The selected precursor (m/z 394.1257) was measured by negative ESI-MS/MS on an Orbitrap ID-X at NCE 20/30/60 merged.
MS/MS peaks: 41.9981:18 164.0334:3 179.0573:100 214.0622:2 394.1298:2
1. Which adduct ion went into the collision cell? [M-H]-
2. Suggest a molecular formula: C18H17N7O4
3. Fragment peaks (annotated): 179.0573 C7H7N4O2-, 41.9981 CNO-
4. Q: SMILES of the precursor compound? Cn1ccnc1C1(CNC(=O)c2ccc(-n3cc[nH]c3=O)cc2)NC(=O)NC1=O
